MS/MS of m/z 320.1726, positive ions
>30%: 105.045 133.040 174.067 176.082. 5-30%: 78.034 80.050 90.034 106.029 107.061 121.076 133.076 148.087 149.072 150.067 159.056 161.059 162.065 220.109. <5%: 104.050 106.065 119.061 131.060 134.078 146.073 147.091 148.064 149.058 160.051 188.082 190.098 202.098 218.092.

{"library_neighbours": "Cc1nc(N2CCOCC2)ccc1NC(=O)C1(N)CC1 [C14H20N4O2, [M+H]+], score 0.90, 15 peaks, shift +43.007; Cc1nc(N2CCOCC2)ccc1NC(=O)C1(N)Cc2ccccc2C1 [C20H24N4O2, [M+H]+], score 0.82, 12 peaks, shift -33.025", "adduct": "[M+H]+", "candidate_formulas": "C10H24F3N5OS (-0.1 ppm), C15H21N5O3 (+2.8 ppm), C9H23F2N5O5 (-4.4 ppm), C15H21F4N3 (-5.8 ppm), C12H22F5N3O (-9.3 ppm); 21 CHNOPSFCl formulas within 10 ppm", "formula": "C15H21N5O3", "precursor_ion": "C15H22N5O3+", "groups": "amide, urea, pyridine, morpholine", "smiles": "C1CN(c2ccc(NC(=O)NC3(C(N)=O)CC3)c(C)n2)CCO1", "instrument": "Bruker timsTOF Pro 2", "collision_energy": "60 eV", "ccs": "180.1"}
